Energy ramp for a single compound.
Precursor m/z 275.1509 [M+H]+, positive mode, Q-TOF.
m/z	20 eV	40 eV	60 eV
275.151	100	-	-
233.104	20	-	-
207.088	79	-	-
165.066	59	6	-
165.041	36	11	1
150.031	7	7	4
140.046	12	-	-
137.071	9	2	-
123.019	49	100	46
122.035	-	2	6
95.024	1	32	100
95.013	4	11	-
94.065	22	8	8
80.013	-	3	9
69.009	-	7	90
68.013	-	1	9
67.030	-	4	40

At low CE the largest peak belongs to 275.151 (C14H19N4O2+); by high CE, 95.024 (C4H3N2O+) is largest.
{"formula": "C14H18N4O2", "name": "6-[3-(2,2-dimethylcyclopropyl)-1,2,4-oxadiazol-5-yl]-2-propyl-2,3-dihydropyridazin-3-one", "smiles": "C1C(c2noc(-c3ccc(=O)n(CCC)n3)n2)C1(C)C"}
